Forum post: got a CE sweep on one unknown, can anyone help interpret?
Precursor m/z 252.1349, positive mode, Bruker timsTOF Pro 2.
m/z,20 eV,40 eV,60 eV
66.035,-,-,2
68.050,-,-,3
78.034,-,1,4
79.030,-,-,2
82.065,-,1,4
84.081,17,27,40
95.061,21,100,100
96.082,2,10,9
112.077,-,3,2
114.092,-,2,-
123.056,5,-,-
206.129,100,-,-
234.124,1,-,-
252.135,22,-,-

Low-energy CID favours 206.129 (C11H16N3O+), whereas high-energy CID favours 95.061 (C5H7N2+).
1. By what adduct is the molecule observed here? [M+H]+
2. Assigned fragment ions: 206.129 C11H16N3O+, 95.061 C5H7N2+, 84.081 C5H10N+
3. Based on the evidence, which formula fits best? C12H17N3O3
4. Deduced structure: Cc1ccnn1CC(=O)N1CCCC1(C)C(=O)O
